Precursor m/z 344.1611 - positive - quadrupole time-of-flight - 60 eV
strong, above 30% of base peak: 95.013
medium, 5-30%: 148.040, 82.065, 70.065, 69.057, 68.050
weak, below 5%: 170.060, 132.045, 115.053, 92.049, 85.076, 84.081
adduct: [M+H]+
formula: C18H21N3O4
smiles: CN(C(=O)COc1cccc(NC(=O)c2ccco2)c1)C1CCNC1
